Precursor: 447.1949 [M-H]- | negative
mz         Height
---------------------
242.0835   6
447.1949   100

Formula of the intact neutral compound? C24H25FN6O2
Annotation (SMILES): CC(C)Oc1ccc(C(=O)NCCn2ncc3c(NCc4ccc(F)cc4)ncnc32)cc1
Instrument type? Orbitrap ID-X
Which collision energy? NCE 20%
